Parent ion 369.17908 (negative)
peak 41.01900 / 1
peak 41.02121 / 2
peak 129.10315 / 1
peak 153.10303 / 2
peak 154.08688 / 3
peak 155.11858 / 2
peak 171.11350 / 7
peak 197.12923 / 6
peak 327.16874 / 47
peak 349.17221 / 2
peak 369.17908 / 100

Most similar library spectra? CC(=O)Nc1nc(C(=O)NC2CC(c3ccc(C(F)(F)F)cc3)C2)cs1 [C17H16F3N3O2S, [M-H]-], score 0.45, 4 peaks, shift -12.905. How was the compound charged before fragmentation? [M-H]-. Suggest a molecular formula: C19H25F3N2O2. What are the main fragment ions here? 327.16874 C17H22F3N2O-; 197.12923 C10H17N2O2-; 171.11350 C8H15N2O2-. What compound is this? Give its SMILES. CCC(C)C(NC(C)=O)C(=O)NC1CC(c2ccc(C(F)(F)F)cc2)C1. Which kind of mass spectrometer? Orbitrap ID-X. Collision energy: 20% (normalized).
